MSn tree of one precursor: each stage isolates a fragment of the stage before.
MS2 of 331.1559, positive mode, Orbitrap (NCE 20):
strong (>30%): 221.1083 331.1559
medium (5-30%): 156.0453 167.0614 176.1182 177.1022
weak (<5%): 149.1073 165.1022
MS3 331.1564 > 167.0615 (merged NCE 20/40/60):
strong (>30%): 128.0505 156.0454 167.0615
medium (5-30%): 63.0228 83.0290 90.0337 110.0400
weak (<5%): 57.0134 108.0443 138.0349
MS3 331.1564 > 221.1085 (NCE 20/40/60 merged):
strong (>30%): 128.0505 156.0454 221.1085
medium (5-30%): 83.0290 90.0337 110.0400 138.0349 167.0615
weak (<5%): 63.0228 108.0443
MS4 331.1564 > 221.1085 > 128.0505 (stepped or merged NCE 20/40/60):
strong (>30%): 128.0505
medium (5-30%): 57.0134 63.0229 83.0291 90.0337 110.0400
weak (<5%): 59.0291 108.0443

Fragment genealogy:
C17H20FN4O2+ -(C9H12N2O)-> C8H8FN2O+
C17H20FN4O2+ -(C5H6N2O)-> C12H14FN2O+
- Adduct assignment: [M+H]+
- What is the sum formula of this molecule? C17H19FN4O2
- What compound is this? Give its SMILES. Cc1ccc(OCC2CCN(C(=O)c3cc(C)c(F)cn3)C2)nn1
